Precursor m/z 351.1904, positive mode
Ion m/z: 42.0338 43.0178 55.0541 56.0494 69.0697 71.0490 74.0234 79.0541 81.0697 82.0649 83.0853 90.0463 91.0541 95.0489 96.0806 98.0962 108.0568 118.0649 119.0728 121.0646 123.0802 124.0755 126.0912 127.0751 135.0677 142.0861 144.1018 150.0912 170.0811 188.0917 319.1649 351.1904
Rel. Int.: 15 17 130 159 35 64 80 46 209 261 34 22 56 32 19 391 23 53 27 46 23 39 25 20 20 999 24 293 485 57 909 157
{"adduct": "[M+H]+", "candidate_formulas": "C18H26N2O5 (-3.0 ppm), C14H27F5N2S (+4.6 ppm), C11H26N8O3S (-5.0 ppm); 20 CHNOPSFCl formulas within 5 ppm", "formula": "C18H26N2O5", "neutral_losses": "CH4O (methanol) to 319.1649", "rdbe": "7", "smiles": "COc1cccc(C(CNC(=O)N2CCC(C)(C(=O)O)CC2)OC)c1", "instrument": "Orbitrap ID-X, MSn scans merged into one pseudo-MS2", "collision_energy": "merged NCE 15/20/40/60"}
